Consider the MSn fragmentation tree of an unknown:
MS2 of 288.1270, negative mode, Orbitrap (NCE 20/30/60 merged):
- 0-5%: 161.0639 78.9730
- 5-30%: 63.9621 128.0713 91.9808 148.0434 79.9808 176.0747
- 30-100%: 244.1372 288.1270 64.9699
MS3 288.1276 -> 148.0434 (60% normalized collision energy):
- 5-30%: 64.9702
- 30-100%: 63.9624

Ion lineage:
C13H22NO4S- -(C8H12O2)-> C5H10NO2S-
{"adduct": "[M-H]-", "formula": "C13H23NO4S", "smiles": "CC1CN(S(=O)(=O)CC2CCCCC2)CC1C(=O)O"}
